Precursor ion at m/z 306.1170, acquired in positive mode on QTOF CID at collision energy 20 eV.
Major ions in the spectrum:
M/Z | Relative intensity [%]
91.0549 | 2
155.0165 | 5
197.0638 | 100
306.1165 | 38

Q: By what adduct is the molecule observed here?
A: [M+H]+
Q: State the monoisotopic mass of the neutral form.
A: 305.1086
Q: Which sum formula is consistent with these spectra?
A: C16H19NO3S
Q: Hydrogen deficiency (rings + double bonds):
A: 8
Q: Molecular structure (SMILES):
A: Cc1cccc(S(=O)(=O)CCCOc2cccnc2C)c1
Q: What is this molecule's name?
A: 2-methyl-3-[3-(3-methylbenzenesulfonyl)propoxy]pyridine
